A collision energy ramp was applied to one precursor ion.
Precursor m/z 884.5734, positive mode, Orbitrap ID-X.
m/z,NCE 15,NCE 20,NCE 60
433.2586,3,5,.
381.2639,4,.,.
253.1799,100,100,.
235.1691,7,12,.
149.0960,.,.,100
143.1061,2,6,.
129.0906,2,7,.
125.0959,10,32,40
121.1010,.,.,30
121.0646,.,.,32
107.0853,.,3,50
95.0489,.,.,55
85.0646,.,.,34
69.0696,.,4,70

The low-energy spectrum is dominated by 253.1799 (C15H25O3+), the high-energy spectrum by 149.0960 (C10H13O+).
Question: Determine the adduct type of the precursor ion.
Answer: [M+NH4]+
Question: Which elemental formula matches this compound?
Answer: C47H78O14
Question: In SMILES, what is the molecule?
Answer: COC1CCC(OC2CC(C3(C)CCC4(CC(O)C(C)C(C(C)C=C(C)C(=O)C(C)CC(C)C(=O)O)O4)O3)OC3(OC(C4OC(O)(CO)C(C)CC4C)CC3C)C2C)OC1C
Question: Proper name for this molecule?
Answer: Dianemycin
Question: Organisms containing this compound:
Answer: Streptomyces bingchenggensis, Streptomyces nanchangensis, Streptomyces milbemycinicus
